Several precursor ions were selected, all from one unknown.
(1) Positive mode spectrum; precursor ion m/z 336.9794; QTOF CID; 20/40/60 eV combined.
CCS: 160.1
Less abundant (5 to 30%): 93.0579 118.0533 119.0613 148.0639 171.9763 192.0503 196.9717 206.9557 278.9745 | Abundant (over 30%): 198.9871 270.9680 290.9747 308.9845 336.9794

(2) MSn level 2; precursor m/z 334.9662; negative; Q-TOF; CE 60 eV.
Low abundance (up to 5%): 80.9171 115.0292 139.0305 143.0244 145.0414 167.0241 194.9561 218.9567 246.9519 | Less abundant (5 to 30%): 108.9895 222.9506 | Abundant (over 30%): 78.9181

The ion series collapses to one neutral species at 335.9721 from 336.9794 as [M+H]+; 335.9735 from 334.9662 as [M-H]-.
Q: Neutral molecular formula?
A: C11H8BrF3N2O2
Q: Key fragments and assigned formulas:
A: from the [M-H]- precursor, 222.9506 C8H4BrN2O-; 194.9561 C7H4BrN2-; 108.9895 C3F3O-; 78.9181 Br-
Q: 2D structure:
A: N1(C(=O)CC(F)(F)F)CC(=O)Nc2ccc(Br)cc21
